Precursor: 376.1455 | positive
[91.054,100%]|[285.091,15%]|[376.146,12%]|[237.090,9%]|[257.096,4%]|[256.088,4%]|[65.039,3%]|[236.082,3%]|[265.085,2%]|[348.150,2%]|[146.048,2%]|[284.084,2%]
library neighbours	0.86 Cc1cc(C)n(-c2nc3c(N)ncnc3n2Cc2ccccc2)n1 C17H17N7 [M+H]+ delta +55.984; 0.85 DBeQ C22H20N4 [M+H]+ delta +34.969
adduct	[M+H]+
candidate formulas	C22H18FN3O2 (-0.2 ppm), C14H28ClF2N3S2 (+0.3 ppm), C13H20F2N7O2P (-0.5 ppm), C13H21N5O8 (-2.1 ppm), C12H24F2N3O6P (+3.1 ppm); 48 CHNOPSFCl formulas within 5 ppm
formula	C22H18FN3O2
precursor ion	C22H19FN3O2+
fragments	256.088 C14H11FN3O+, 91.054 C7H7+
smiles	Cc1cc(F)c(Nc2ncnc3cc(OCc4ccccc4)ccc23)cc1O
instrument	Orbitrap ID-X
collision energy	stepped or merged NCE 20/45/60
